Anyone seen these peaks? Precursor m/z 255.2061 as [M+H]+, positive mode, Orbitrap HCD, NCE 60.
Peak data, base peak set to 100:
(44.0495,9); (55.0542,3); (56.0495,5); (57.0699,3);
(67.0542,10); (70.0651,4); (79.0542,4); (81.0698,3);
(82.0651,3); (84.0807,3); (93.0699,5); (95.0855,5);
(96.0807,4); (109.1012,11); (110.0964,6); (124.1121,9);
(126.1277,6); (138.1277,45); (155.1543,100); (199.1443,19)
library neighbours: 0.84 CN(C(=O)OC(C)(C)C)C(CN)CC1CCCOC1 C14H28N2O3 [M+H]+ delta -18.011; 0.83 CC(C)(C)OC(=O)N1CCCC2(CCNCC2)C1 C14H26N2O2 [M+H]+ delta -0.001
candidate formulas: C14H26N2O2 (-2.4 ppm), C7H23FN8O (+3.7 ppm)
formula: C14H26N2O2
fragments: 199.1443 C10H19N2O2+, 155.1543 C9H19N2+, 138.1277 C9H16N+, 124.1121 C8H14N+, 110.0964 C7H12N+, 109.1012 C8H13+, 67.0542 C5H7+, 44.0495 C2H6N+
groups: secondary amine, carbamate, piperidine
smiles: CC(C)(C)OC(=O)N1CCC2(CCCNC2)CC1
